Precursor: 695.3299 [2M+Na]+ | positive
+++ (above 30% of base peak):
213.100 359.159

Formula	C18H20N6O
Fragments	359.159 C18H20N6NaO+; 213.100 C11H14N2NaO+
Smiles	CN(C)C(=O)Cc1ccccc1NCc1nnnn1-c1ccccc1
Name	N,N-dimethyl-2-(2-{[(1-phenyl-1H-1,2,3,4-tetrazol-5-yl)methyl]amino}phenyl)acetamide
Instrument	Bruker timsTOF Pro 2
Collision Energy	stepped 20/40/60 eV
Ccs	259.6
